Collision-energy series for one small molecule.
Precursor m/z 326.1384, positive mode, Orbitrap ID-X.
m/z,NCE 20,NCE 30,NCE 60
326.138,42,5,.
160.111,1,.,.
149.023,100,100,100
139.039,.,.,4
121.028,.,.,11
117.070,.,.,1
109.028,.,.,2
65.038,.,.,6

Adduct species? [M+H]+
What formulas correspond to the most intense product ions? 149.023 C8H5O3+, 121.028 C7H5O2+
Determine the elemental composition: C19H19NO4
What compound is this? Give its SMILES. CN(CC1Cc2ccccc2CO1)C(=O)c1ccc2c(c1)OCO2
